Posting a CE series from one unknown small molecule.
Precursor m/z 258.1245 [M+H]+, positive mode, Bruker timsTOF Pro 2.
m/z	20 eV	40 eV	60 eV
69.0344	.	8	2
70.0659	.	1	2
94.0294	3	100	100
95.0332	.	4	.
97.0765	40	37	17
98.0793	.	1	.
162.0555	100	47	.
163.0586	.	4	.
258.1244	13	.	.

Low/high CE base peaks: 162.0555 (C9H8NO2+) / 94.0294 (C5H4NO+).
Fragment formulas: 162.0555 C9H8NO2+, 97.0765 C5H9N2+, 94.0294 C5H4NO+
Neutral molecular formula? C14H15N3O2
Best-matching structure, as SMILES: c1(C)ncn(Cc2nc(-c3ccco3)oc2C)c1C
